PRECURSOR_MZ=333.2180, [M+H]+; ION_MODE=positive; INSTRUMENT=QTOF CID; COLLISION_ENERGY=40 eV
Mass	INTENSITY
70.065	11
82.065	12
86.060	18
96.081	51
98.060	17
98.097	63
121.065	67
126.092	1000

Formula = C19H28N2O3
Rdbe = 7
Smiles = CC(C)Oc1ccc(CCNC(=O)C2(N3CCOCC3)CC2)cc1
